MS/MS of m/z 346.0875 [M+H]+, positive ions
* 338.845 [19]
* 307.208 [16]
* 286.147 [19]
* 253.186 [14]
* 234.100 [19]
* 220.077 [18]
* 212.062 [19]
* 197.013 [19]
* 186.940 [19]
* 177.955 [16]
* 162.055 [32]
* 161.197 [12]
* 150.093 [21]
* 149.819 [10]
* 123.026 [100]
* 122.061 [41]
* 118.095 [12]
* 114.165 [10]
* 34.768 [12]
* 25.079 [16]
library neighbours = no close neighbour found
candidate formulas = C15H20ClNO4S (+0.2 ppm), C11H10F3N7O3 (+1.5 ppm), C16H18F3NS2 (-8.8 ppm), C10H18Cl2FN5O3 (+9.1 ppm); 92 CHNOPSFCl formulas within 10 ppm
formula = C15H20ClNO4S
smiles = COC(=O)C1(NS(=O)(=O)c2cccc(Cl)c2)CCCCCC1
instrument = Bruker timsTOF Pro 2
collision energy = 60 eV
ccs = 184.3
